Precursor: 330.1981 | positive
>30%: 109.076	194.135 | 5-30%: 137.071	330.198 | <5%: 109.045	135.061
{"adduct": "[M+H]+", "formula": "C19H24FN3O", "smiles": "Cc1c(CC(=O)N2CCC(Cc3cccc(F)c3)CC2)cnn1C", "instrument": "Bruker timsTOF Pro 2", "collision_energy": "40 eV", "ccs": "185.1"}
